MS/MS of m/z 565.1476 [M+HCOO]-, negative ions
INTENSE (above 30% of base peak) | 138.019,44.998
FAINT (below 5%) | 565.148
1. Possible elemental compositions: C18H30Cl2F3N6O2P (-0.6 ppm), C27H24N2O9 (+2.3 ppm), C15H30ClF4N4O7P (+3.3 ppm); 268 CHNOPSFCl formulas within 5 ppm
2. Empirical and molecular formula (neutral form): C27H24N2O9
3. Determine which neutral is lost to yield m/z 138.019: C22H21NO8
4. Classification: Organoheterocyclic compounds > Benzodioxoles
5. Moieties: alcohol, nitro, carbamate, benzene ring, piperidine
6. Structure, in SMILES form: c12cc(C(O)(c3ccc4c(c3)OCO4)C3CCN(C(=O)Oc4ccc([N+](=O)[O-])cc4)CC3)ccc1OCO2
7. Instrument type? Orbitrap ID-X
8. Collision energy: 15% (normalized)
